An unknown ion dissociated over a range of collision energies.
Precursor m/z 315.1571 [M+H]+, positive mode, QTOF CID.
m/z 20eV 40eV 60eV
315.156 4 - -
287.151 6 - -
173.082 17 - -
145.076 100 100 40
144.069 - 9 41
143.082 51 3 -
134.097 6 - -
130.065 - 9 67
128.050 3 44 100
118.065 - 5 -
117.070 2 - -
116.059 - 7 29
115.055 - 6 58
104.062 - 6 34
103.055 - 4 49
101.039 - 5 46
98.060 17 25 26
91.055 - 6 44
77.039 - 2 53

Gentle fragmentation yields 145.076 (C9H9N2+) as the main ion, while stronger fragmentation makes 128.050 (C9H6N+) the main ion.
1. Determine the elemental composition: C15H18N6O2
2. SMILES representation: CC(NC(=O)C1CCCC(=O)N1)c1ccc(-c2nn[nH]n2)cc1
